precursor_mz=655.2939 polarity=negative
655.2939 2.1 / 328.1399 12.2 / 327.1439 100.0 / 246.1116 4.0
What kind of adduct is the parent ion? [2M-H]-. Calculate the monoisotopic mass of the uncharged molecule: 328.1511. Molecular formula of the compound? C15H19F3N4O. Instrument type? Bruker timsTOF Pro 2. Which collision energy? 20/40/60 eV combined. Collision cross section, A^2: 239.7.
